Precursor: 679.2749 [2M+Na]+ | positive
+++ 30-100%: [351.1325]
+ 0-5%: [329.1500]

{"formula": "C18H20N2O4", "name": "N-[3-(3-hydroxypiperidine-1-carbonyl)phenyl]-3-methylfuran-2-carboxamide", "smiles": "Cc1ccoc1C(=O)Nc1cccc(C(=O)N2CCCC(O)C2)c1", "instrument": "Bruker timsTOF Pro 2", "collision_energy": "20/40/60 eV combined", "ccs": "251.4"}
